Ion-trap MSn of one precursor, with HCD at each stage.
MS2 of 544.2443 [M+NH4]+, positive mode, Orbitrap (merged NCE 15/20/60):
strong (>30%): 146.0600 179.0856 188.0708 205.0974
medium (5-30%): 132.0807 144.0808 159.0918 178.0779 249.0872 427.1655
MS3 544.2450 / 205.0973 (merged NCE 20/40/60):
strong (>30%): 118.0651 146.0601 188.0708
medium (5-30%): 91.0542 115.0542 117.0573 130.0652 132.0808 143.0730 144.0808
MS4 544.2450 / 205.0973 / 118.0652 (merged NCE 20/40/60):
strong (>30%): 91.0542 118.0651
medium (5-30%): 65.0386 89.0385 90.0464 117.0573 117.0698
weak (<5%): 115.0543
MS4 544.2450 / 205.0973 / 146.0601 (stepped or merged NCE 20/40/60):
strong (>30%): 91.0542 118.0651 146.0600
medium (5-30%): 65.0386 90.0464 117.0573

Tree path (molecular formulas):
C31H34N3O6+, minus C20H21NO4 gives C11H13N2O2+, minus C3H5NO2 gives C8H8N+
C31H34N3O6+, minus C20H21NO4 gives C11H13N2O2+, minus C2H5NO gives C9H8NO+
1. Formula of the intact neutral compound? C31H30N2O6
2. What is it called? Fmoc-D-Trp(Boc)-OH
3. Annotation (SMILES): CC(C)(C)OC(=O)n1cc(CC(NC(=O)OCC2c3ccccc3-c3ccccc32)C(=O)O)c2ccccc21
